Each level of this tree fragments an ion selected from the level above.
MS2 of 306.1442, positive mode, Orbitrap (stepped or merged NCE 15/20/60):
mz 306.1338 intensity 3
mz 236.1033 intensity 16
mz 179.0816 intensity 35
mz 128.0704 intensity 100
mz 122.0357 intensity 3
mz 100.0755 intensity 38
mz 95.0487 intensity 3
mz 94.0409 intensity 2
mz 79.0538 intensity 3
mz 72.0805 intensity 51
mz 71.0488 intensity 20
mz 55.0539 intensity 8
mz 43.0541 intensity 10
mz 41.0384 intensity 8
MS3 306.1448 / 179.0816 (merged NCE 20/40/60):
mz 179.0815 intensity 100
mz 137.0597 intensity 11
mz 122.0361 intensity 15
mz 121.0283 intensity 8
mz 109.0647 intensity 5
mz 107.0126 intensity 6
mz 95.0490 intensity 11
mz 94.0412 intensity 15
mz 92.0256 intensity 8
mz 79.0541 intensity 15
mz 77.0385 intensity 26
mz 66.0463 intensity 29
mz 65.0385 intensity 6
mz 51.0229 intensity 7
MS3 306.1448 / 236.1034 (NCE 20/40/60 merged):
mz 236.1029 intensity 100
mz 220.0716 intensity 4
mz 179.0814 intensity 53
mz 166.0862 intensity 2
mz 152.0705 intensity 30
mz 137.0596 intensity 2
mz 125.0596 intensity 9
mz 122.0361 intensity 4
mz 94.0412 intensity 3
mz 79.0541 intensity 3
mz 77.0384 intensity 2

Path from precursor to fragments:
C15H20N3O4+, minus C6H9NO2 gives C9H11N2O2+
C15H20N3O4+, minus C4H6O gives C11H14N3O3+
{"adduct": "[M+H]+", "formula": "C15H19N3O4", "smiles": "COc1ccc(-c2noc(CNC(=O)C(C)C)n2)cc1OC"}
